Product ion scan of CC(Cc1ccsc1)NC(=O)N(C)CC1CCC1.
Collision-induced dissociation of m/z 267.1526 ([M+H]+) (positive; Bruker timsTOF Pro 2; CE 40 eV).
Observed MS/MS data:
69.0704 <33> = C5H9+, 91.0551 <6>, 97.0115 <100> = C5H5S+, 100.1131 <5> = C6H14N+, 125.0430 <37> = C7H9S+, 127.0390 <2>
CCS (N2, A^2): 159.9
